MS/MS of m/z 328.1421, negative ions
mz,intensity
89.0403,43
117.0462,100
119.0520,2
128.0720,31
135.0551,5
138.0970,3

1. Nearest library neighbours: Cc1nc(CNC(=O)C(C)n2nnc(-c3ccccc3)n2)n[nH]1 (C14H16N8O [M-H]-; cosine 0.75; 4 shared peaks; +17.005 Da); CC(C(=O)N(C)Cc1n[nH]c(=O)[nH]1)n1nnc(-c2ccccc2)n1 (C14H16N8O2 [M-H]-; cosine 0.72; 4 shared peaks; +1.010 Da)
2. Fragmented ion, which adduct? [M-H]-
3. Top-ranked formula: C16H19N5O3
4. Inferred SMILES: CC(C(=O)N1CCC(C)(C(=O)O)C1)n1nnc(-c2ccccc2)n1
5. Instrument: Bruker timsTOF Pro 2
6. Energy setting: 60 eV
7. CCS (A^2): 188.4
